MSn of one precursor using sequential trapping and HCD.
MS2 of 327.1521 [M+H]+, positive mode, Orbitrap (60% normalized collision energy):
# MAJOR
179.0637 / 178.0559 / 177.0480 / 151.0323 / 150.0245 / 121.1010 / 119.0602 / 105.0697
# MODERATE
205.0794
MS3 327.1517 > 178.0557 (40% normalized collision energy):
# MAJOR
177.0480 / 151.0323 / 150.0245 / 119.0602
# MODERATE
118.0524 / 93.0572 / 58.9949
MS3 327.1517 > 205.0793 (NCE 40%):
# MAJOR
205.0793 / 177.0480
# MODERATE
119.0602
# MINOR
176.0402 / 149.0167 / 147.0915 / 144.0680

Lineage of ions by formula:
C19H23N2OS+ -(C10H13O)-> C9H10N2S+
C19H23N2OS+ -(C8H10O)-> C11H13N2S+
- State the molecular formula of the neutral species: C19H22N2OS
- Elucidated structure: CCn1c(SCCOc2ccc(C)c(C)c2)nc2ccccc21
